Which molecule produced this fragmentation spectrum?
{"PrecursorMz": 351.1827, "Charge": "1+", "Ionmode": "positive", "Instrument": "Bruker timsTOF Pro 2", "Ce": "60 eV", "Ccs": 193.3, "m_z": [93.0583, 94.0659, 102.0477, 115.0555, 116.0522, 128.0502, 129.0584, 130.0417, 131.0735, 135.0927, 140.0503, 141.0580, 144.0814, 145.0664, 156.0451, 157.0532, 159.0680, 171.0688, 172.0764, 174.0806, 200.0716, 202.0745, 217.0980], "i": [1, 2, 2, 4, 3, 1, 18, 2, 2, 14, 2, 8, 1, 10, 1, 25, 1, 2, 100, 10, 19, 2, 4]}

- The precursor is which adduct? [M+H]+
- Top-ranked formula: C20H22N4O2
- In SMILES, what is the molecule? COc1ccc2cc(C(=O)NC3CCCc4c3cnn4C)c(C)nc2c1
